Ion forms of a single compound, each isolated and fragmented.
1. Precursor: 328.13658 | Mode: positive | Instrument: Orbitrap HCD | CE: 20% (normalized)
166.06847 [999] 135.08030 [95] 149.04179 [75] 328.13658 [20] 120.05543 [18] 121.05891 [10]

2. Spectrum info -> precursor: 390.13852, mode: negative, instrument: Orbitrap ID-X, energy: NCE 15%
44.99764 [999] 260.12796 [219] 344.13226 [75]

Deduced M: 345.1399 from 328.13658 as [M+H-H2O]+; 345.1403 from 390.13852 as [M+HCOO]-.
1. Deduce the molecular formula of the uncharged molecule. C19H23NO3S
2. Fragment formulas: from the [M+H-H2O]+ precursor, 166.06847 C9H12NS+, 149.04179 C9H9S+, 135.08030 C9H11O+
3. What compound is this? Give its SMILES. CCOc1ccc(CC(=O)NCC(O)(c2cccs2)C2CC2)cc1
